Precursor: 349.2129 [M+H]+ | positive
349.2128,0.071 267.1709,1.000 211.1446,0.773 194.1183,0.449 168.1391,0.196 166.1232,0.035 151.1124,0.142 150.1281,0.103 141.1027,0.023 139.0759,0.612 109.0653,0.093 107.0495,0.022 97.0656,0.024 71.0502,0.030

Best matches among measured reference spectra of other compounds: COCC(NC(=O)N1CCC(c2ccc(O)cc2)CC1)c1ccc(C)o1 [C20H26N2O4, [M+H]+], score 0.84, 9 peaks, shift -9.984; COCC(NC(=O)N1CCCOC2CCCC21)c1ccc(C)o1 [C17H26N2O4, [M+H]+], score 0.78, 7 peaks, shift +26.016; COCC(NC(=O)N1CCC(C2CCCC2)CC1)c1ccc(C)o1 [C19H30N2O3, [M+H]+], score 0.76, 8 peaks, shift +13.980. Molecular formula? C19H28N2O4. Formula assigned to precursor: C19H29N2O4+. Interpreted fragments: 267.1709 C14H23N2O3+, 211.1446 C11H19N2O2+, 194.1183 C11H16NO2+, 168.1391 C10H18NO+, 151.1124 C10H15O+, 150.1281 C10H16N+, 139.0759 C8H11O2+, 109.0653 C7H9O+. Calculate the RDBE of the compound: 7. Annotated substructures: methoxy; urea; furan. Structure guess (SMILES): COCC(NC(=O)N1CC2(CCC2)C1C1CCCO1)c1ccc(C)o1. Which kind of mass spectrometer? Bruker timsTOF Pro 2. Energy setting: 20 eV. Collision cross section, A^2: 182.6.
